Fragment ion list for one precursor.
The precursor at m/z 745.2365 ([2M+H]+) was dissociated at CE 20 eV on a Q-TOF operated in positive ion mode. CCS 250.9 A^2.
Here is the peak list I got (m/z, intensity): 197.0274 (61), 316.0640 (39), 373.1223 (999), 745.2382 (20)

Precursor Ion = C38H41N4O8S2+
Fragments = 316.0640 C16H14NO4S+; 197.0274 C9H9O3S+
Formula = C19H20N2O4S
Groups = amide, sulfone, benzene ring
Smiles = c1ccc(C(=O)Nc2cccc(C(=O)NC3CC3)c2)c(S(=O)(=O)CC)c1
Name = N-[3-(cyclopropylcarbamoyl)phenyl]-2-(ethanesulfonyl)benzamide
